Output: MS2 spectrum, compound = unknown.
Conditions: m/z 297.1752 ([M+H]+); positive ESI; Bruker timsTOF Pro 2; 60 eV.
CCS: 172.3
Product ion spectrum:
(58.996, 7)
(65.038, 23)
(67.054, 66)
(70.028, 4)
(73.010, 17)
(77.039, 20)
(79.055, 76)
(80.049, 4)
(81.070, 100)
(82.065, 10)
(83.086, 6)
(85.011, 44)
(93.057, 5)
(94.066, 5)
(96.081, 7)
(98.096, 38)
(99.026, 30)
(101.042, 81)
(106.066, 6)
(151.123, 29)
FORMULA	C14H24N4OS
NAME	{1-[(1R,2S)-2-[(thian-4-yl)amino]cyclohexyl]-1H-1,2,3-triazol-4-yl}methanol
SMILES	OCc1cn(C2CCCCC2NC2CCSCC2)nn1
